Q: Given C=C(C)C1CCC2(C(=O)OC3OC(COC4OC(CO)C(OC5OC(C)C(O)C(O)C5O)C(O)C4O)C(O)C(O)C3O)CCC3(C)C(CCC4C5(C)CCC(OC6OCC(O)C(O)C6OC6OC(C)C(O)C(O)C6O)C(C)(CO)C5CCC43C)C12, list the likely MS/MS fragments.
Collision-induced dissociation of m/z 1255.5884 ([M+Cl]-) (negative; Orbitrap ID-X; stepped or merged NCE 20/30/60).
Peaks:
101.0239 29
143.0344 12
161.0452 29
163.0608 15
247.0817 24
323.0967 11
367.1234 13
469.1543 36
505.1326 17
749.4458 100
